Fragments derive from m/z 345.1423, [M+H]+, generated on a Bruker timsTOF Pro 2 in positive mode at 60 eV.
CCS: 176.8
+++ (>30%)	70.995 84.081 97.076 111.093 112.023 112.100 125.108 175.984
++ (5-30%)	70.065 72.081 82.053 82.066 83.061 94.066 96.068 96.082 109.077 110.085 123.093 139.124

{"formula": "C14H24N4O2S2", "smiles": "O=S(=O)(c1sc(C)nc1C)N1CC(N2CCN(CC)CC2)C1"}
